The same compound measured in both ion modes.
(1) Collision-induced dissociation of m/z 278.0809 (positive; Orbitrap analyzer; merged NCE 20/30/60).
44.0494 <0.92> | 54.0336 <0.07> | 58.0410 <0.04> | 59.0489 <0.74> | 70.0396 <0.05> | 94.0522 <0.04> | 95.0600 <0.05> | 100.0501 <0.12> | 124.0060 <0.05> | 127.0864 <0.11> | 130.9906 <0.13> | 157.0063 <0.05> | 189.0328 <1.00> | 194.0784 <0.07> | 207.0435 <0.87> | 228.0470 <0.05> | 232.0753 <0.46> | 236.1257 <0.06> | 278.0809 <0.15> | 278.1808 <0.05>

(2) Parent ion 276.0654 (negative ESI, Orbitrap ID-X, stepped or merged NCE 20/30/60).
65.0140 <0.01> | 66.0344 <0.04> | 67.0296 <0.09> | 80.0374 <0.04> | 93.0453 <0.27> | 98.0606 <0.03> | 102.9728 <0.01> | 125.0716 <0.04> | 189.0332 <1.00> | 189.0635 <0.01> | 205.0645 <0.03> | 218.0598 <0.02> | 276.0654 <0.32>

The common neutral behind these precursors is 277.0736 from 278.0809 as [M+H]+; 277.0727 from 276.0654 as [M-H]-.
FORMULA: C9H15N3O5S
FRAGMENTS: from the [M+H]+ precursor, 232.0753 C8H14N3O3S+; 189.0328 C6H9N2O3S+; 130.9906 C3H3N2O2S+; 59.0489 C3H7O+; 44.0494 C2H6N+
SMILES: COCCn1cc(S(=O)(=O)N(C)CC(=O)O)cn1
